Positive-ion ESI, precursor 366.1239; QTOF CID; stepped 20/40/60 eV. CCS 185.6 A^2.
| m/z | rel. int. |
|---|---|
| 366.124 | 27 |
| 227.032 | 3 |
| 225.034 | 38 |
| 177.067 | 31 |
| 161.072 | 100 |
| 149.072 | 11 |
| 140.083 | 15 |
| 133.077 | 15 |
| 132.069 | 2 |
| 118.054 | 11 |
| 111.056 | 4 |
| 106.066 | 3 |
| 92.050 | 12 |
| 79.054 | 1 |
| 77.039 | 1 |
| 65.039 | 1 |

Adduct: [M+H]+
Candidate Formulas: C15H19N5O4S (+2.3 ppm), C13H27ClF2NO2PS (+2.6 ppm), C12H23ClF3N3O2S (+4.0 ppm); 103 CHNOPSFCl formulas within 10 ppm
Formula: C15H19N5O4S
Groups: sulfonamide, urea, benzene ring, piperazine, imidazole
Smiles: Cn1c(=O)n(C)c2cc(S(=O)(=O)N3CCN4C(=O)NCC4C3)ccc21
Name: 1,3-dimethyl-5-({3-oxo-octahydroimidazo[1,5-a]pyrazin-7-yl}sulfonyl)-2,3-dihydro-1H-1,3-benzodiazol-2-one
